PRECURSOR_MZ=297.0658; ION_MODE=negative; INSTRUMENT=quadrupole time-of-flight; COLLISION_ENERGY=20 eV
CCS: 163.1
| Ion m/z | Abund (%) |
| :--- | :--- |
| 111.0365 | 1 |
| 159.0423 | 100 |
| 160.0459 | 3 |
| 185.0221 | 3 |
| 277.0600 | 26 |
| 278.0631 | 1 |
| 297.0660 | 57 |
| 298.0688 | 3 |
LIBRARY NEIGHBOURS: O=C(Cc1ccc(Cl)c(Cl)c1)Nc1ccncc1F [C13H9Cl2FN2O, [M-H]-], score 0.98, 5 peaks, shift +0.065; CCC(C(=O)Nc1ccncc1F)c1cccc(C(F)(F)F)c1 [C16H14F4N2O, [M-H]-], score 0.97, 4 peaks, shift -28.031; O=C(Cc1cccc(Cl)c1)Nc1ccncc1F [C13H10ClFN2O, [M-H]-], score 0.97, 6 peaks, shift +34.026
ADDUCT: [M-H]-
CANDIDATE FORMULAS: C14H10F4N2O (+0.5 ppm), C12H7FN8O (+1.3 ppm), C8H12F2N4O6 (+2.0 ppm), C10H17F2N2O2PS (+4.8 ppm); 54 CHNOPSFCl formulas within 10 ppm
FORMULA: C14H10F4N2O
RDBE: 9
NAME: N-(3-fluoropyridin-4-yl)-2-[3-(trifluoromethyl)phenyl]acetamide
SMILES: O=C(Cc1cccc(C(F)(F)F)c1)Nc1ccncc1F
